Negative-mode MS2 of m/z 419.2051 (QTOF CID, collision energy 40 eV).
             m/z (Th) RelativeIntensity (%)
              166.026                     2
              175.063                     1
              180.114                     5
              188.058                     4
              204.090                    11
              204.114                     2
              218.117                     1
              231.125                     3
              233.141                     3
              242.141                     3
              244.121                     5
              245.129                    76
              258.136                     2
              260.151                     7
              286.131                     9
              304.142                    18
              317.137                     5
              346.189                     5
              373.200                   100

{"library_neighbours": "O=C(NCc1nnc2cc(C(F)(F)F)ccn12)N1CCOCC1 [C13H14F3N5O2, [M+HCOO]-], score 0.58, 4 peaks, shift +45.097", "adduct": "[M+HCOO]-", "formula": "C18H26N6O3", "fragments": "373.200 C18H25N6O3-; 346.189 C17H24N5O3-; 317.137 C14H17N6O3-; 286.131 C14H16N5O2-; 244.121 C12H14N5O-; 204.090 C9H10N5O-; 188.058 C8H6N5O-; 180.114 C9H14N3O-", "neutral_losses": "CH2O2 (formic acid from the adduct) to 373.200", "groups": "amide; morpholine; pyrazole", "smiles": "C1COCCN1C(=O)Cn1cc(NC(=O)c2cn(C(C)(C)C)nc2C)cn1"}
